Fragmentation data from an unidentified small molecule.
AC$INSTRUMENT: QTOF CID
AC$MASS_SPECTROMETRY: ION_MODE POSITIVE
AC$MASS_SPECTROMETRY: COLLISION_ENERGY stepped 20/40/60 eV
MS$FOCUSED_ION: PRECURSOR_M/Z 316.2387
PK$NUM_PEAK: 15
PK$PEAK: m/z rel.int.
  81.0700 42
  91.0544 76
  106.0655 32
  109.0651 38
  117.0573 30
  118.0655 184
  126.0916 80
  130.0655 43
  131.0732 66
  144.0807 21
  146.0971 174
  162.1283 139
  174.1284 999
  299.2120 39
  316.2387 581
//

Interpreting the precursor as [M+H]+ gives M = 316.2387 - 1.0073, i.e. 315.2314 Da.
8 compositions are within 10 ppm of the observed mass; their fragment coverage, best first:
C19H29N3O +1.1 ppm, 100%
C12H26FN9 +6.0 ppm, 22%
C9H27F2N9O +2.4 ppm, 10%
Of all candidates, C19H29N3O explains the product ions best (+1.1 ppm, RDBE 7).
Peak-by-peak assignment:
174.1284 C12H16N+, loss of C7H14N2O
162.1283 C11H16N+, loss of C8H14N2O
146.0971 C10H12N+, loss of C9H18N2O
126.0916 C7H12NO+, loss of C12H18N2
118.0655 C8H8N+, loss of C11H22N2O
Compound: C(=O)(NCc1ccccc1N1CCCCC1)C1CCCC(N)C1; Formula: C19H29N3O
